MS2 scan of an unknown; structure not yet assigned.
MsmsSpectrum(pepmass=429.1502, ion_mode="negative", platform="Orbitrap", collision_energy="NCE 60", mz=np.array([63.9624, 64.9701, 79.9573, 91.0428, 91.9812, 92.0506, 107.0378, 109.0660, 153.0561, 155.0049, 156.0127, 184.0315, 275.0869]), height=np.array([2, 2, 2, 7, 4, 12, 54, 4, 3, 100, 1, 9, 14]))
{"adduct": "[M-H]-", "fragments": "184.0315 C7H8N2O2S-, 155.0049 C6H5NO2S-, 107.0378 C6H5NO-, 92.0506 C6H6N-, 91.0428 C6H5N-", "formula": "C22H26N2O5S", "groups": "carboxylic acid, amide, sulfonamide, benzene ring", "smiles": "C(=O)(Nc1ccc(S(=O)(=O)N(C)Cc2ccccc2)cc1)C1CCCCC1C(=O)O", "name": "2-[(4-{[benzyl(methyl)amino]sulfonyl}anilino)carbonyl]cyclohexanecarboxylic acid"}
